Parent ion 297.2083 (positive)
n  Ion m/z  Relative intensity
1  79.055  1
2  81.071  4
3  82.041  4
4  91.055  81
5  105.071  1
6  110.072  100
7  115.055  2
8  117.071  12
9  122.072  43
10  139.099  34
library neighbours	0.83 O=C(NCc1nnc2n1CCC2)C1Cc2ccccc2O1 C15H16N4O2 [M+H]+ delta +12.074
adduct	[M+H]+
formula	C18H24N4
fragments	122.072 C6H8N3+, 110.072 C5H8N3+, 91.055 C7H7+
diagnostic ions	91.055 = benzyl/tropylium
groups	secondary amine, benzene ring
smiles	c1ccc(C(CC2CCC2)NCc2nnc3n2CCC3)cc1
instrument	Bruker timsTOF Pro 2
collision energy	40 eV
ccs	173.5
